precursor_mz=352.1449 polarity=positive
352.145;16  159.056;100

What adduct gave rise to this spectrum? [M+H]+. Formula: C15H21N5O3S. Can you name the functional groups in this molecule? amide, sulfonamide, benzene ring, piperazine, imidazole. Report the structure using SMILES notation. CN(C)S(=O)(=O)N1CCN(C(=O)c2ccc3c(c2)ncn3C)CC1. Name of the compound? N,N-dimethyl-4-(1-methyl-1H-1,3-benzodiazole-5-carbonyl)piperazine-1-sulfonamide. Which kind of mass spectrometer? Bruker timsTOF Pro 2. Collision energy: 20 eV. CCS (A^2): 186.0.
